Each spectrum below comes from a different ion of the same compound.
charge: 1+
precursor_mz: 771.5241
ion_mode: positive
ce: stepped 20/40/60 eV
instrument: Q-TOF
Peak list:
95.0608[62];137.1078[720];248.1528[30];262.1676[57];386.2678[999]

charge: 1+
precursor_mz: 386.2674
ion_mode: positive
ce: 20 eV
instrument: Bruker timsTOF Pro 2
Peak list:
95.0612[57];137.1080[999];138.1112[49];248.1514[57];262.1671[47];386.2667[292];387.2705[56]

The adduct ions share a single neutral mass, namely 385.2584 from 771.5241 as [2M+H]+, 385.2601 from 386.2674 as [M+H]+.
What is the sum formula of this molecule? C20H31N7O. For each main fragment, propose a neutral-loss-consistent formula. from the [2M+H]+ precursor, 386.2678 C20H32N7O+; 262.1676 C13H20N5O+; 248.1528 C12H18N5O+; 137.1078 C8H13N2+; 95.0608 C5H7N2+. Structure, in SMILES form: c1(C)c(C)nc(C(=O)NC)nc1N1CCC(NCc2cn(C(C)C)nc2C)C1.
